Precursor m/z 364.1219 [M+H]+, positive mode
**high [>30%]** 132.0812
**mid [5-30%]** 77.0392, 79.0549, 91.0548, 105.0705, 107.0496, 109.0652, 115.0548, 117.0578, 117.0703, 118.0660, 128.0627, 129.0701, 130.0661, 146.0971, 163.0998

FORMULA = C18H21NO5S
GROUPS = methoxy; sulfonamide; benzene ring; morpholine
SMILES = COc1ccc(OC)c(S(=O)(=O)N2CCOC(c3ccccc3)C2)c1
INSTRUMENT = Bruker timsTOF Pro 2
COLLISION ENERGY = 40 eV
CCS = 182.2
